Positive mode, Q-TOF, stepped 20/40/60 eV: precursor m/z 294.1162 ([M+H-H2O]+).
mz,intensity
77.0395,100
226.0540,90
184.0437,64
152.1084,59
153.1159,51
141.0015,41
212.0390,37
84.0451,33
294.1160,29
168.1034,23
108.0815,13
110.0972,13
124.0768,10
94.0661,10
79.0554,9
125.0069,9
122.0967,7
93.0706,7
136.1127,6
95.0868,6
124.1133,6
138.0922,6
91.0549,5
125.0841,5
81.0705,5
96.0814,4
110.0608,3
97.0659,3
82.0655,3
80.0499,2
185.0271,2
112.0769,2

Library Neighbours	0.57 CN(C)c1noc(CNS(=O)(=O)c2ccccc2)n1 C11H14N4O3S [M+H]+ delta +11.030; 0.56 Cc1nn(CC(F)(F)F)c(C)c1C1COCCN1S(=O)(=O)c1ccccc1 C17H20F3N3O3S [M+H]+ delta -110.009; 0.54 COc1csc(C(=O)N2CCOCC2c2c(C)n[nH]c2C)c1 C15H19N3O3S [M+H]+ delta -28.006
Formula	C15H21NO4S
Fragments	226.0540 C10H12NO3S+; 184.0437 C8H10NO2S+; 153.1159 C9H15NO+; 152.1084 C9H14NO+; 77.0395 C6H5+
Diagnostic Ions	77.0395 = phenyl
Groups	alcohol, sulfonamide, benzene ring, morpholine
Smiles	O=S(=O)(c1ccccc1)N1CCOCC1C1CCCC1O
